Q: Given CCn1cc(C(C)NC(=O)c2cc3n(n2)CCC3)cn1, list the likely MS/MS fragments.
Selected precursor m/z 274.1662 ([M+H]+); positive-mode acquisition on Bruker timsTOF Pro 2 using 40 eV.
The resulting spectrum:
# abundant (> 30 %)
95.0608; 123.0920; 135.0556
# low abundance (≤ 5 %)
68.0499
Collision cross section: 174.2
